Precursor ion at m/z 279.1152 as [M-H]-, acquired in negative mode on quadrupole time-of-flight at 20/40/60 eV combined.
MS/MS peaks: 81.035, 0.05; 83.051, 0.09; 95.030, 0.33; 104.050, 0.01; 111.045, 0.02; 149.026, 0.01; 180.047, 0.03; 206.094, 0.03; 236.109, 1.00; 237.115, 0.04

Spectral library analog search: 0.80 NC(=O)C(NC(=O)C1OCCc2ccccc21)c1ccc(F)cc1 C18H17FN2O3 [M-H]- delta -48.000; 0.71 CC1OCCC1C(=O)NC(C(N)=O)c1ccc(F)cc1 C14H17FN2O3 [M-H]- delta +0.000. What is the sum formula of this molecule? C14H17FN2O3. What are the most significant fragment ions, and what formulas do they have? 236.109 C13H15FNO2-, 180.047 C9H7FNO2-, 95.030 C6H4F-, 83.051 C5H7O-, 81.035 C5H5O-. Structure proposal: NC(=O)C(NC(=O)C1CCCCO1)c1ccc(F)cc1.
